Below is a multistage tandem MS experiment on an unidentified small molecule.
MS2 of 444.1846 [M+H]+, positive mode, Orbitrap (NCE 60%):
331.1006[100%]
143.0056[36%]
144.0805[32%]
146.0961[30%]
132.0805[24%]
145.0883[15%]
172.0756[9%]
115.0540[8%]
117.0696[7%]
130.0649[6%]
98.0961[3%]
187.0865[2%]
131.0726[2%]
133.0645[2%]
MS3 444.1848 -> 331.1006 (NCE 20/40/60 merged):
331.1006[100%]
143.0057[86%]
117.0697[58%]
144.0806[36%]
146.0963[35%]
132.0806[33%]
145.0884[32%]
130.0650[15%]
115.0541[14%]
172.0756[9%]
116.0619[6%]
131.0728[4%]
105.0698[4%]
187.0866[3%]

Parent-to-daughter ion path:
C24H28ClFN3O2+ -(C6H11NO)-> C18H17ClFN2O+
formula	C24H27ClFN3O2
smiles	O=C(CN1CCc2ccccc2C1C(=O)N1CCCCC1)NCc1ccc(F)cc1Cl
name	N-[(2-CHLORO-4-FLUOROPHENYL)METHYL]-2-[1-(PIPERIDINE-1-CARBONYL)-1,2,3,4-TETRAHYDROISOQUINOLIN-2-YL]ACETAMIDE
